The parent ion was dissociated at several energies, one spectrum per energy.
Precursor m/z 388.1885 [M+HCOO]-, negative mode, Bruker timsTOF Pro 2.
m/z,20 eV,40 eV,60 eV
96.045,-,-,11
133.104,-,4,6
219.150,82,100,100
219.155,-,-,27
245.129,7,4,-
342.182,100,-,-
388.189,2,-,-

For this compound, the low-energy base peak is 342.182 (C19H24N3O3-) and the high-energy base peak is 219.150 (C13H19N2O-).
What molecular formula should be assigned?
C19H25N3O3
2D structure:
Cc1cccc(C(C)(C)CNC(=O)CNC(=O)NCc2ccco2)c1
